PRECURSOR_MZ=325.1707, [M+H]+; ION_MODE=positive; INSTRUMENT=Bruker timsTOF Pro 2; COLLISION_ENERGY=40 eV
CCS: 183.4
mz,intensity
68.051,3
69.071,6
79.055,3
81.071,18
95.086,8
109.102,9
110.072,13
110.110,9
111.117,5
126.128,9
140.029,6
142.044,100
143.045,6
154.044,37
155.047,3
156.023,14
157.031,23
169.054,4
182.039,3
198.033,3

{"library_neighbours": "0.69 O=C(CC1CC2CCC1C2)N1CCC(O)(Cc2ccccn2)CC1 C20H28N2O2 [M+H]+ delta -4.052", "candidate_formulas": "C15H21F5N2 (+2.9 ppm), C15H24N4O2S (+4.4 ppm), C10H25ClN8S (+7.0 ppm), C16H25N2O3P (+9.7 ppm); 32 CHNOPSFCl formulas within 10 ppm", "formula": "C15H24N4O2S", "fragments": "157.031 C7H9O2S+, 154.044 C6H8N3S+, 142.044 C5H8N3S+", "smiles": "CC1CCCC(NC(=O)C[S+]([O-])c2n[nH]c(C3CC3)n2)C1C"}
